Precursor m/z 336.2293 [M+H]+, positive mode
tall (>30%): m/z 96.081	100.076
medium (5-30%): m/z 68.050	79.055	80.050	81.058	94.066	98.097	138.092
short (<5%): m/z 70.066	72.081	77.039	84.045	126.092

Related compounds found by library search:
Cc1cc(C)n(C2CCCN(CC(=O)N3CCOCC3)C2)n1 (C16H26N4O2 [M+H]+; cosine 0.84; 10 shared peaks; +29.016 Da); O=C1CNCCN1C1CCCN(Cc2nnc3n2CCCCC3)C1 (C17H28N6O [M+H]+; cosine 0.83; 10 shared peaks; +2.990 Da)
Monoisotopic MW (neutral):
335.2209
Formula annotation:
C18H29N3O3
What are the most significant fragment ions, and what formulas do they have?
138.092 C8H12NO+; 100.076 C5H10NO+; 96.081 C6H10N+; 94.066 C6H8N+; 81.058 C5H7N+
Notable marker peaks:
100.076 = methylene-morpholinium
Functional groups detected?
amide, tertiary amine, piperidine, morpholine
Structure, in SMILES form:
CC(C)(C)c1cnc(CN2CCCCC2C(=O)N2CCOCC2)o1
Which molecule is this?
4-{1-[(5-tert-butyl-1,3-oxazol-2-yl)methyl]piperidine-2-carbonyl}morpholine
MS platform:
Bruker timsTOF Pro 2
CE:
60 eV
CCS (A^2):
186.0
